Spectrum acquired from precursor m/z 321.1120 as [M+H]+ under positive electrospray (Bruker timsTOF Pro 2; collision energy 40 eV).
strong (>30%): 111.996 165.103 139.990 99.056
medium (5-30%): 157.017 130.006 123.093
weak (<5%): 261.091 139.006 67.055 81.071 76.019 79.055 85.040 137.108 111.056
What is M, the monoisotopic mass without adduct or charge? 320.1040
Which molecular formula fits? C15H17ClN4O2
If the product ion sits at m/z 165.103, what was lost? C6H5ClN2O
Any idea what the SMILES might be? Cc1nnc(CC2CCC(NC(=O)c3ncccc3Cl)C2)o1
